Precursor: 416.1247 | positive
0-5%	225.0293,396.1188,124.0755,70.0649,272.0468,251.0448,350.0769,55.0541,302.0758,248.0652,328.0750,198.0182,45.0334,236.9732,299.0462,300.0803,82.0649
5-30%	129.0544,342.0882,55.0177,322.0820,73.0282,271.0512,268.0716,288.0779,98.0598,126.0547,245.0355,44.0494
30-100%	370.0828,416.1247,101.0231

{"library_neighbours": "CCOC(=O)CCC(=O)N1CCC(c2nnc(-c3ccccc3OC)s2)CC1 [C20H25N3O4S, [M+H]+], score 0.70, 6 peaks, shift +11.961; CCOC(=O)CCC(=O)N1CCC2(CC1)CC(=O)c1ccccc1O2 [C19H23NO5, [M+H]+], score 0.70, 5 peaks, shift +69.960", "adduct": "[M+H]+", "neutral_mass": "415.1177", "formula": "C18H20F3N3O3S", "smiles": "N1(C(=O)CCC(=O)OCC)CCN(c2nc3c(C(F)(F)F)cccc3s2)CC1", "instrument": "Orbitrap ID-X", "collision_energy": "stepped or merged NCE 20/30/60"}
